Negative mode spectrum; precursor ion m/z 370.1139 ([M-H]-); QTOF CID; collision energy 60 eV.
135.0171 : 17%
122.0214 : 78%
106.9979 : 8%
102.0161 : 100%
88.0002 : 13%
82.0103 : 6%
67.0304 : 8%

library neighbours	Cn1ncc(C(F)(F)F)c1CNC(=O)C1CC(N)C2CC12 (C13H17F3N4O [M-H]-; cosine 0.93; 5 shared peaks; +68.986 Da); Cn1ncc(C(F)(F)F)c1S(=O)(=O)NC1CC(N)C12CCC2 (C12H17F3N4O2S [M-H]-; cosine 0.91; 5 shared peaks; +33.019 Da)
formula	C15H16F3N5O3
fragments	135.0171 C4H2F3N2-; 67.0304 C3H3N2-
smiles	Cn1ncc(C(F)(F)F)c1C(=O)N1CCC(n2cc(C(=O)O)cn2)CC1
name	1-{1-[1-methyl-4-(trifluoromethyl)-1H-pyrazole-5-carbonyl]piperidin-4-yl}-1H-pyrazole-4-carboxylic acid
